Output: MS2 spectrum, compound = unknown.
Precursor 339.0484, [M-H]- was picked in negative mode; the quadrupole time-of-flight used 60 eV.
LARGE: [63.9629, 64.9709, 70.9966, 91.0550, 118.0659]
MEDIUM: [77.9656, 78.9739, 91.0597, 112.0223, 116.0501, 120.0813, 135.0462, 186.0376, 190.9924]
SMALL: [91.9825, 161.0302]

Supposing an [M-H]- ion, M works out to 339.0484 + 1.0073 = 340.0557 Da.
Candidates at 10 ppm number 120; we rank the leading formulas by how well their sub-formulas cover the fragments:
C13H14FN4O2PS -0.7 ppm, 100%
C14H16N2O4S2 +1.6 ppm, 100%
C12H10F2N6O2S +0.8 ppm, 98%
Result: C14H16N2O4S2 (+1.6 ppm, RDBE 8). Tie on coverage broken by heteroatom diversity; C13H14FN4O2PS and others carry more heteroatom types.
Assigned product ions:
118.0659 C8H8N-, loss of C6H7NO4S2
112.0223 C5H6NS-, loss of C9H9NO4S
91.0550 C7H7-, loss of C7H8N2O4S2
64.9709 HO2S-, loss of C14H14N2O2S
63.9629 O2S-, loss of C14H15N2O2S
Matched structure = 4-[2-(2,4-dimethyl-1,3-thiazole-5-sulfonamido)ethyl]benzoic acid, C14H16N2O4S2, Cc1nc(C)c(S(=O)(=O)NCCc2ccc(C(=O)O)cc2)s1
